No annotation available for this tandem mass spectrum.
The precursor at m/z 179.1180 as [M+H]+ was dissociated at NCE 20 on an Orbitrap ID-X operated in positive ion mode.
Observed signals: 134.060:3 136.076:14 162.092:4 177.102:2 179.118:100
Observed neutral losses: H3N (ammonia) to 162.092
Deduce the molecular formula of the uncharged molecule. C10H14N2O
Tentative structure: Oc1ccc(N2CCNCC2)cc1
Compound: 1-(4-Hydroxyphenyl)piperazine
